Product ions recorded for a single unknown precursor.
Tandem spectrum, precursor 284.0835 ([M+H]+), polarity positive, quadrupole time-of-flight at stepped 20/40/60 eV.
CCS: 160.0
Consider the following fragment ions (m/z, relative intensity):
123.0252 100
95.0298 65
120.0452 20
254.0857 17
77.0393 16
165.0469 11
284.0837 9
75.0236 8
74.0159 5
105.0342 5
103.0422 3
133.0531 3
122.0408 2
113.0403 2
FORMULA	C15H10FN3O2
SMILES	O=C(Nc1nonc1-c1ccccc1)c1cccc(F)c1
